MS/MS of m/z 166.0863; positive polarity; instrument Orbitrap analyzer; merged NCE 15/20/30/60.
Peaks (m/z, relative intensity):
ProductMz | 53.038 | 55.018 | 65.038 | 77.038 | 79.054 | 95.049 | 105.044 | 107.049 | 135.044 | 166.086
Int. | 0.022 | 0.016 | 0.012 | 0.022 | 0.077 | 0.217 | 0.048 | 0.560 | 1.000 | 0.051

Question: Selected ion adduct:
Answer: [M+H]+
Question: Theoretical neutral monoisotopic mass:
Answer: 165.0790
Question: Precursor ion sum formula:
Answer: C9H12NO2+
Question: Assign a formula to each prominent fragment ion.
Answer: 135.044 C8H7O2+; 107.049 C7H7O+; 95.049 C6H7O+
Question: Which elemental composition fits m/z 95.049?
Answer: C6H7O+
Question: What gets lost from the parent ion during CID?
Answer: CH5N (methylamine) to 135.044
Question: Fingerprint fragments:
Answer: 77.038 = phenyl
Question: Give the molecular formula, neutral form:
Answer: C9H11NO2
Question: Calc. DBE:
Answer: 5
Question: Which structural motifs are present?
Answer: carboxylic acid, secondary amine, benzene ring
Question: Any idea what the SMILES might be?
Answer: CNCc1ccc(C(=O)O)cc1
Question: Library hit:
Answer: 4-[(methylamino)methyl]benzoic acid
